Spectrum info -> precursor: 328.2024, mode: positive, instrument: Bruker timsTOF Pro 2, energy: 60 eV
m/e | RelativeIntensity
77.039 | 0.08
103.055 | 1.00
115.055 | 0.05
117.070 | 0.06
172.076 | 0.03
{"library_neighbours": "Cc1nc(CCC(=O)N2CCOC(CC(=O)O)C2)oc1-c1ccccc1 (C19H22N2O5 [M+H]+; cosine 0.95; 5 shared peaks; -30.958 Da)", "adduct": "[M+H]+", "neutral_mass": "327.1947", "candidate_formulas": "C19H25N3O2 (+1.4 ppm), C14H31FNO4P (-7.2 ppm), C17H24F3N3 (+8.8 ppm), C16H29N3O2S (-8.9 ppm); 27 CHNOPSFCl formulas within 10 ppm", "formula": "C19H25N3O2", "smiles": "Cc1nc(CCC(=O)N2CC(C)NC(C)C2)oc1-c1ccccc1"}
